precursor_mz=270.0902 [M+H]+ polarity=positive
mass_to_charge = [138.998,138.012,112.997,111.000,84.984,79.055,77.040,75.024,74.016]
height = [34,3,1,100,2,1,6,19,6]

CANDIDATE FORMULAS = C11H12F5NO (-3.6 ppm), C13H16ClNO3 (+3.9 ppm), C7H14F2N5O2P (-8.9 ppm), C6H13ClFN7O2 (+9.6 ppm); 27 CHNOPSFCl formulas within 10 ppm
FORMULA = C13H16ClNO3
PRECURSOR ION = C13H17ClNO3+
FRAGMENTS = 138.012 C7H5ClN+; 111.000 C6H4Cl+; 77.040 C6H5+; 75.024 C6H3+; 74.016 C6H2+
GROUPS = amide; alcohol; benzene ring; aryl chloride
SMILES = O=C(NC1(CCO)CCOC1)c1ccc(Cl)cc1
INSTRUMENT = Bruker timsTOF Pro 2
COLLISION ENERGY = 60 eV
